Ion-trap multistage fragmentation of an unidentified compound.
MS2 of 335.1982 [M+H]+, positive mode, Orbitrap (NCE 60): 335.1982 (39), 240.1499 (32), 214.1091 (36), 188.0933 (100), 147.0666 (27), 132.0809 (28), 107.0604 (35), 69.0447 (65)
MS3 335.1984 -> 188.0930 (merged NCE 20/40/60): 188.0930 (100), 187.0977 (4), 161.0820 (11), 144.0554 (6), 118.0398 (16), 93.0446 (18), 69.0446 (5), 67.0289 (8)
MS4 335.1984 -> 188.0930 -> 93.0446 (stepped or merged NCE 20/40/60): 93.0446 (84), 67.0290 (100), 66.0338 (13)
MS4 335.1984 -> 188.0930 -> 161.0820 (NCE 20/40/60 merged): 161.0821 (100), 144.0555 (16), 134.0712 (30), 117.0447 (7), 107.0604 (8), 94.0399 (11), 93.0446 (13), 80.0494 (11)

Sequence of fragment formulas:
C19H23N6+ -(C10H13N)-> C9H10N5+ -(CHN)-> C8H9N4+
formula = C19H22N6
smiles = Cc1ccc(C)c(N2CCN(c3cc(-n4ccnc4)ncn3)CC2)c1
